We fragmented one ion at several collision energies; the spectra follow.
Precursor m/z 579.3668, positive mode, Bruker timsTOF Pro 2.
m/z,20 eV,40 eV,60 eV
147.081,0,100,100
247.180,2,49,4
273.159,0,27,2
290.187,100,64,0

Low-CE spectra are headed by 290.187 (C16H24N3O2+); high-CE spectra are headed by 147.081 (C10H11O+).
Q: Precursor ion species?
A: [2M+H]+
Q: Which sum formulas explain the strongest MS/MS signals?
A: 290.187 C16H24N3O2+, 273.159 C16H21N2O2+, 247.180 C15H23N2O+, 147.081 C10H11O+
Q: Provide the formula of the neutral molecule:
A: C16H23N3O2
Q: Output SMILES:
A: CCCc1ccc(C(=O)N2CCCN(C(N)=O)CC2)cc1
